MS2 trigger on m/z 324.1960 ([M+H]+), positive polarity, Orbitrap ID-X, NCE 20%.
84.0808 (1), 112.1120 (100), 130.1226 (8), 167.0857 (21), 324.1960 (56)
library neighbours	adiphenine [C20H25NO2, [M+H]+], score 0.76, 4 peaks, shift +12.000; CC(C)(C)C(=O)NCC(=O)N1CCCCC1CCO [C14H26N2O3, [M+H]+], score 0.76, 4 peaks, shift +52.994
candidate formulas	C13H27ClFN5O (-0.3 ppm), C21H25NO2 (+0.6 ppm), C16H26ClN5 (+3.2 ppm); 11 CHNOPSFCl formulas within 5 ppm
formula	C21H25NO2
rdbe	10
smiles	CCN1CCCC(OC(=O)C(c2ccccc2)c2ccccc2)C1
name	piperidolate
